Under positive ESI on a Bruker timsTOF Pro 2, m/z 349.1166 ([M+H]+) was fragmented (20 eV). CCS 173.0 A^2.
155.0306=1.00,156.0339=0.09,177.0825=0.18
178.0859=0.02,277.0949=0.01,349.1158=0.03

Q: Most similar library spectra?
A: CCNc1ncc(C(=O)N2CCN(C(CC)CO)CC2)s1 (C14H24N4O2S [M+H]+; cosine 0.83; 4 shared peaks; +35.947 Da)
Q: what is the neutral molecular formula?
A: C18H15F3N2O2
Q: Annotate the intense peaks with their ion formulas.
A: 177.0825 C10H10FN2+; 155.0306 C8H5F2O+
Q: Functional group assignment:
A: amide, lactam, benzene ring, aryl fluoride
Q: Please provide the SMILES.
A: Cc1cc(C(=O)N2CCC(=O)N(C)c3cc(F)ccc32)c(F)cc1F
